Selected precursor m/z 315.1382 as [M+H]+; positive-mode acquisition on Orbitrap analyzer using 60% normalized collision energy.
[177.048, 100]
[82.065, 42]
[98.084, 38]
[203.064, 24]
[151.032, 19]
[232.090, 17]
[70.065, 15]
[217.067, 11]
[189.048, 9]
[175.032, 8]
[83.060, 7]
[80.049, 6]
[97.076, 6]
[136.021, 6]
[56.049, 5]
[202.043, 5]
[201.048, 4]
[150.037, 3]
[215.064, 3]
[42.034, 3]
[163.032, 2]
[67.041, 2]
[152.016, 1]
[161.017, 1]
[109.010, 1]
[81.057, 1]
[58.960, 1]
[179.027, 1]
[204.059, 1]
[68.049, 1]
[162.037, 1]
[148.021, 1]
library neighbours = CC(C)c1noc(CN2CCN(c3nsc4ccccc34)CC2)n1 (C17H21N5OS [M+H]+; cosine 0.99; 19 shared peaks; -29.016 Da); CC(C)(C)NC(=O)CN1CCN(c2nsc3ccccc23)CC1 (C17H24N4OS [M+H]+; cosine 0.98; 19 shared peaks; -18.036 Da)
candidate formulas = C15H18N6S (-1.4 ppm), C16H24Cl2N2 (-2.3 ppm), C14H22N2O4S (+2.9 ppm), C17H19ClN4 (+3.5 ppm); 23 CHNOPSFCl formulas within 5 ppm
formula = C15H18N6S
smiles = Cn1ncnc1CN1CCN(c2nsc3ccccc23)CC1
